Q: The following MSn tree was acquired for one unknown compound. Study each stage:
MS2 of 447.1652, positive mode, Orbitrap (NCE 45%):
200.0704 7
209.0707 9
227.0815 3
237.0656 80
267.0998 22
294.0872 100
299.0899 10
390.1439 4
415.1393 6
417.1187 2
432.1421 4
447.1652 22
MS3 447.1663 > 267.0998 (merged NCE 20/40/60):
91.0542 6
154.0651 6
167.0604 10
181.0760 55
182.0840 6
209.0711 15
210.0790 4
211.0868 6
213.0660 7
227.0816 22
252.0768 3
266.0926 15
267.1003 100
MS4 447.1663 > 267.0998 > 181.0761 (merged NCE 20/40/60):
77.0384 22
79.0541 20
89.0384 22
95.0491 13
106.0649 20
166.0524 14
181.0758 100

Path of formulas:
C24H23N4O5+ -(C9H10NO3)-> C15H13N3O2+
Which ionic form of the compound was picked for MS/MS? [M+H]+
Which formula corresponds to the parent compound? C24H22N4O5
SMILES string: COc1ccc(NC(=O)c2cnc3c(c2)c(=O)n(C)c(=O)n3-c2ccc(C)cc2)c(OC)c1
